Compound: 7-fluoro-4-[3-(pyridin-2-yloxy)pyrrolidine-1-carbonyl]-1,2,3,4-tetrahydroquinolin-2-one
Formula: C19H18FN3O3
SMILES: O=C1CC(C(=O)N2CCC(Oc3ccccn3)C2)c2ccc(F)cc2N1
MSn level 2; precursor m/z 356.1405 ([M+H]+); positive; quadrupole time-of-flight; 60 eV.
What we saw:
70.066 20 C4H8N+
78.034 20 C5H4N+
96.045 25 C5H6NO+
109.045 6 C7H6F+
126.034 6 C9H4N+
136.056 5 C8H7FN+
146.040 100 C9H5FN+
148.056 5 C9H7FN+
154.040 2
164.051 36 C9H7FNO+
187.067 2 C11H8FN2+
201.083 2 C12H10FN2+
202.090 3 C12H11FN2+
Collision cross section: 176.7
